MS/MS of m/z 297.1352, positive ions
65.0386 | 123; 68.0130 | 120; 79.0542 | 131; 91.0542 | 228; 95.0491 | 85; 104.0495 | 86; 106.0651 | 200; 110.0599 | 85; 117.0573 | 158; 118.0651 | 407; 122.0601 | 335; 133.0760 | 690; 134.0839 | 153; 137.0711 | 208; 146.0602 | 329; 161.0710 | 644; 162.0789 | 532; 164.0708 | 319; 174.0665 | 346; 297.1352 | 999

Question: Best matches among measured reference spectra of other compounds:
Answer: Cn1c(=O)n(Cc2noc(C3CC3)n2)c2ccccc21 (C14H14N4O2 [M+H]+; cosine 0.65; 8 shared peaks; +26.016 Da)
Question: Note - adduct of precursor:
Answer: [M+H]+
Question: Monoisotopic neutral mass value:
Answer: 296.1273
Question: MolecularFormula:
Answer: C16H16N4O2
Question: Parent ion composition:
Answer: C16H17N4O2+
Question: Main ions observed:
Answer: 174.0665 C9H8N3O+; 162.0789 C9H10N2O+; 161.0710 C9H9N2O+; 146.0602 C9H8NO+; 133.0760 C8H9N2+; 122.0601 C7H8NO+; 118.0651 C8H8N+; 91.0542 C7H7+
Question: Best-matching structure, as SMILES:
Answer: Cc1cc(N=Nc2ccc3c(c2)CCC(=O)N3)c(N)cc1O
Question: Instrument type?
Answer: Orbitrap ID-X, MSn scans merged into one pseudo-MS2
Question: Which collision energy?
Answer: NCE 20/30/40/60 merged
